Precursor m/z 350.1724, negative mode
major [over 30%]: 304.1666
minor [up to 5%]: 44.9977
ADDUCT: [M+HCOO]-
FORMULA: C16H23N3O3
NEUTRAL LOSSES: CH2O2 (formic acid from the adduct) to 304.1666
SMILES: C1CN(C(=O)OC(C)(C)C)CC1C(=O)Nc1ccccc1N
INSTRUMENT: Orbitrap ID-X
COLLISION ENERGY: NCE 20
